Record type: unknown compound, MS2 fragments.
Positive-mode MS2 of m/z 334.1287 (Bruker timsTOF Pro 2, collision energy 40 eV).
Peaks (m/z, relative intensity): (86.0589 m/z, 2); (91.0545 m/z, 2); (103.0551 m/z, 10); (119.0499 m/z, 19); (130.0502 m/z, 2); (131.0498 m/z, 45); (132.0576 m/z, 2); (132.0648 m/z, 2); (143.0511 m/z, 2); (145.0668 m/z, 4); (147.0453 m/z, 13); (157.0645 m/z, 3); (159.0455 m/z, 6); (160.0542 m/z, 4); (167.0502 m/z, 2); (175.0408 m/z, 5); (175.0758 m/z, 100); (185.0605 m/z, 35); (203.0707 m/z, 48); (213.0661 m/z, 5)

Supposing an [M+H]+ ion, M works out to 334.1287 - 1.0073 = 333.1214 Da.
Within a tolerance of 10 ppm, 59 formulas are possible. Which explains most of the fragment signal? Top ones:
C17H19NO6 +0.6 ppm, 99%
C18H15N5O2 -3.5 ppm, 100%
C15H16FN5O3 -6.9 ppm, 100%
Same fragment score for C17H19NO6 and C18H15N5O2; reported formula C17H19NO6 (error +0.6 ppm, RDBE 9).
Observed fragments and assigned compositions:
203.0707 C12H11O3+, loss of C5H9NO3
185.0605 C12H9O2+, loss of C5H11NO4
175.0758 C11H11O2+, loss of C6H9NO4
131.0498 C9H7O+, loss of C8H13NO5
119.0499 C8H7O+, loss of C9H13NO5
Substructures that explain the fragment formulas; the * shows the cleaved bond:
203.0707 *C(=O)C1CC1c1ccc2c(c1)OCCO2
175.0758 *C1CC1c1ccc2c(c1)OCCO2
Confirmed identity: 4-[2-(2,3-dihydro-1,4-benzodioxin-6-yl)cyclopropanecarbonyl]morpholine-2-carboxylic acid, C17H19NO6, C1COc2cc(C3CC3C(=O)N3CCOC(C(=O)O)C3)ccc2O1
